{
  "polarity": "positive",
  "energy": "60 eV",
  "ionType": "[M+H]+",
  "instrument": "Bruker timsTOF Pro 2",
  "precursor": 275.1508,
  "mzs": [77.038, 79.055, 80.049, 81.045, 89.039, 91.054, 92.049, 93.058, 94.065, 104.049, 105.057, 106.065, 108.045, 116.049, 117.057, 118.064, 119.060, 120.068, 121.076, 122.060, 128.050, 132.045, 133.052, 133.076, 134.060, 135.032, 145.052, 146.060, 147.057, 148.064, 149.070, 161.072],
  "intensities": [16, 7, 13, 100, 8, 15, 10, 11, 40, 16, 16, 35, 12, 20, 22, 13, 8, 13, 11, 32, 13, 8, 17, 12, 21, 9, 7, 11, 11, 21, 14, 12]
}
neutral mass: 274.1430
fragments: 122.060 C7H8NO+, 117.057 C8H7N+, 106.065 C7H8N+, 94.065 C6H8N+, 81.045 C4H5N2+
formula: C14H18N4O2
smiles: COc1ccc(C2OCCC2NCc2cc[nH]n2)cn1
